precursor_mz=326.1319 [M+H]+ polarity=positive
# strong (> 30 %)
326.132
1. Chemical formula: C18H19N3OS
2. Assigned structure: Cc1nc2ccccn2c1C(=O)N1CCC(c2cccs2)CC1
3. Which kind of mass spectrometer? Orbitrap ID-X
4. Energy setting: NCE 20
